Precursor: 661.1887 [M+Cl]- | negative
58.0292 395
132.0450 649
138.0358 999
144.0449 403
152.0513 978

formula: C31H32F2N4O8
precursor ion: C31H32ClF2N4O8-
smiles: CC(=O)NCC1CN(c2ccc(OCC3(O)CCN(c4cc5c(cc4F)c(=O)c(C(=O)O)cn5C4CC4)CC3)c(F)c2)C(=O)O1
instrument: Orbitrap ID-X
collision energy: NCE 60%
